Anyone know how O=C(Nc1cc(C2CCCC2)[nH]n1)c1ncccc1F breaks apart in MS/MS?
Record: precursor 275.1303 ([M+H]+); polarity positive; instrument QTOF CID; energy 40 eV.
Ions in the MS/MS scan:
HIGH (over 30%): 96.0251 [C5H3FN+] / 98.0408 [C5H5FN+] / 257.1200 [C14H14FN4+]
MID (5 to 30%): 76.0183 [C5H2N+] / 110.0360 [C4H4N3O+] / 124.0202 [C6H3FNO+] / 178.0982 [C9H12N3O+] / 187.0619 [C9H7N4O+] / 189.0579 [C9H6FN4+] / 255.1242 [C14H15N4O+]
LOW (up to 5%): 91.0554 / 162.0471 / 169.0513 [C9H5N4+]
Collision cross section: 164.8
